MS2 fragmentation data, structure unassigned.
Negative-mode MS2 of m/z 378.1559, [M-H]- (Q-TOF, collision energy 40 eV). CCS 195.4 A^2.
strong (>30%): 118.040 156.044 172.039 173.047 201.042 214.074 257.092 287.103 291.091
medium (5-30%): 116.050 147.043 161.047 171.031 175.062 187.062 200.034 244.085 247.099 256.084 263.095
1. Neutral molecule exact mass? 379.1644
2. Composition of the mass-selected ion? C20H20N5O3-
3. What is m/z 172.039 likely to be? C10H6NO2-
4. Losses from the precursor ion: C4H9NO (morpholine) to 291.091
5. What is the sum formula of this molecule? C20H21N5O3
6. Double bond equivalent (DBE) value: 13
7. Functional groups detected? amide; benzene ring; pyridine; morpholine
8. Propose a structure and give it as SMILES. O=C(NC(Cc1ccccc1)C(=O)N1CCOCC1)c1ccc2nncn2c1
9. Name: N-[1-(morpholin-4-yl)-1-oxo-3-phenylpropan-2-yl]-[1,2,4]triazolo[4,3-a]pyridine-6-carboxamide
